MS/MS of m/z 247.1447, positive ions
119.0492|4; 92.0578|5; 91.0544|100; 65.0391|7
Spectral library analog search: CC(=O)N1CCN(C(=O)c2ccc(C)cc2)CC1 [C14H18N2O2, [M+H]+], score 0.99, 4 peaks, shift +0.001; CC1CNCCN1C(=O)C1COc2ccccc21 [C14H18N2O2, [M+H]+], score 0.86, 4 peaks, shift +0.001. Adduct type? [M+H]+. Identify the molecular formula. C14H18N2O2. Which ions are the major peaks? 119.0492 C8H7O+, 91.0544 C7H7+. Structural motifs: amide, lactam, benzene ring. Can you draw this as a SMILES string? Cc1ccccc1C(=O)N(C)C1CCN(C)C1=O. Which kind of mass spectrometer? Bruker timsTOF Pro 2. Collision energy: 60 eV.
